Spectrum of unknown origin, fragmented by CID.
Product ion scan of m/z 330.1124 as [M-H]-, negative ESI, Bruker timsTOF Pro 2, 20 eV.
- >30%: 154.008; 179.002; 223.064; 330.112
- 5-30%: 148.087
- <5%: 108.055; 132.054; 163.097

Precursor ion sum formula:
C16H17ClN5O-
What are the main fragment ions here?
132.054 C7H6N3-, 108.055 C5H6N3-
Formula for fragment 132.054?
C7H6N3-
Going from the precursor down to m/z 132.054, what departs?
C9H11ClN2O
Anyone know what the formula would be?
C16H18ClN5O
DBE:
10
Which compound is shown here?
{[5-(2-chlorophenyl)-1,3,4-oxadiazol-2-yl]methyl}[(1H-imidazol-4-yl)methyl](propan-2-yl)amine
Inferred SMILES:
c1cccc(Cl)c1-c1nnc(CN(Cc2c[nH]cn2)C(C)C)o1
